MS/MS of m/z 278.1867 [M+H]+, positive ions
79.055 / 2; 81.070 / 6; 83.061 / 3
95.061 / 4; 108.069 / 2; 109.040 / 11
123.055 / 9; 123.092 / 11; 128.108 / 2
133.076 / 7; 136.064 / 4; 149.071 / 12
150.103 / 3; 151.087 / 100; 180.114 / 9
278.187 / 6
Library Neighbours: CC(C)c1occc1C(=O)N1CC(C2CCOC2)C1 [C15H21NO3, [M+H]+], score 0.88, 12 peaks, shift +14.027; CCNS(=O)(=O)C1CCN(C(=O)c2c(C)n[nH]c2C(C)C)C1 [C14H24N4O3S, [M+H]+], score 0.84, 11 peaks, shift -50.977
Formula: C15H23N3O2
Smiles: Cc1n[nH]c(C(C)C)c1C(=O)N1CC2(CCOCC2)C1
Name: 2-[3-methyl-5-(propan-2-yl)-1H-pyrazole-4-carbonyl]-7-oxa-2-azaspiro[3.5]nonane
Instrument: Bruker timsTOF Pro 2
Collision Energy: 40 eV
Ccs: 169.9
